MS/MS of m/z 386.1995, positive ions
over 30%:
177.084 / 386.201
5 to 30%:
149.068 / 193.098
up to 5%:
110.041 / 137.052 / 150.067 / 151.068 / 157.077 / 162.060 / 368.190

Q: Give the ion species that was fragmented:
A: [M+H]+
Q: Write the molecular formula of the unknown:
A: C20H24FN5O2
Q: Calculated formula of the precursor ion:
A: C20H25FN5O2+
Q: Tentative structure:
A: CC1Cc2c(C(=O)NCCc3nc4c(F)cccc4n3C)nn(C)c2C(C)O1
Q: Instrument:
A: Bruker timsTOF Pro 2
Q: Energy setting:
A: 20/40/60 eV combined
Q: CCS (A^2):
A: 196.1
